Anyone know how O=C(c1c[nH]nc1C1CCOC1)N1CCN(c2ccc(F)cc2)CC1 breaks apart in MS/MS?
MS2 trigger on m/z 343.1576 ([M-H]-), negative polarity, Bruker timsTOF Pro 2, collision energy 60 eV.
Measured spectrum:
Product m/z;intensity;annotation
95.031;67;C6H4F-
107.062;1000;
108.033;89;C5H4N2O-
110.041;120;C6H5FN-
119.026;74;C6H3N2O-
121.041;484;C6H5N2O-
133.041;462;C7H5N2O-
135.056;180;C7H7N2O-
136.058;114;C8H7FN-
137.072;120;C7H9N2O-
179.100;58;C10H12FN2-
313.146;97;C17H18FN4O-
